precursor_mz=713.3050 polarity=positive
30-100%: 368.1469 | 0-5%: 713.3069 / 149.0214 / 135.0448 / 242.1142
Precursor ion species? [2M+Na]+. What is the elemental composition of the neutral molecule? C19H23NO5. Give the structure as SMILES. O=C(O)C1CC(C(=O)N(Cc2ccc3c(c2)OCO3)C2CCCC2)C1. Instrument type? Bruker timsTOF Pro 2. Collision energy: 20/40/60 eV combined. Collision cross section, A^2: 254.4.
